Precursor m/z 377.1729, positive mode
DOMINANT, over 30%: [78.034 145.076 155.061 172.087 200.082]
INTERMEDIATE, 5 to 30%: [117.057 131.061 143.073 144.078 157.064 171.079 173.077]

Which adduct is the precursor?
[M+H]+
Candidate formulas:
C13H26F2N2O8 (-0.3 ppm), C20H20N6O2 (+2.3 ppm), C19H25ClN4O2 (-2.6 ppm), C15H20F4N6O (+5.7 ppm), C11H30Cl2N8S (-9.3 ppm); 95 CHNOPSFCl formulas within 10 ppm
Formula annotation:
C20H20N6O2
Fragmentation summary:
200.082 C11H10N3O+, 172.087 C10H10N3+, 155.061 C10H7N2+, 145.076 C9H9N2+, 131.061 C8H7N2+, 117.057 C8H7N+, 78.034 C5H4N+
Which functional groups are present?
amide; urea; benzene ring; pyridine; pyrazole
Candidate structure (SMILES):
CCc1c(C(=O)Nc2ccc3c(c2)N(C(N)=O)CC3)cnn1-c1ccccn1
MS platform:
Bruker timsTOF Pro 2
Which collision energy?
60 eV
Collision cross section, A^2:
184.3
